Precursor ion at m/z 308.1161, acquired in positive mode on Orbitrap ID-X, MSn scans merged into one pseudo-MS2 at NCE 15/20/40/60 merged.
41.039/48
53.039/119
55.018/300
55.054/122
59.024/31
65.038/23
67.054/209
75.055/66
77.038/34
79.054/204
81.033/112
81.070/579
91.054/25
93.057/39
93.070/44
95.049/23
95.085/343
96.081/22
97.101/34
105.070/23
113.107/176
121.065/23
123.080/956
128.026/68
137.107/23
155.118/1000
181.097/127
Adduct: [M+H]+
Candidate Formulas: C15H18ClN3O2 (+0.2 ppm), C12H19ClFN3O3 (-3.5 ppm), C7H16F3N5O5 (-5.0 ppm); 19 CHNOPSFCl formulas within 5 ppm
Formula: C15H18ClN3O2
Smiles: O=C(NNC(=O)C1C2CCCCC21)Nc1ccc(Cl)cc1
Name: 2-(bicyclo[4.1.0]hept-7-ylcarbonyl)-N-(4-chlorophenyl)hydrazinecarboxamide
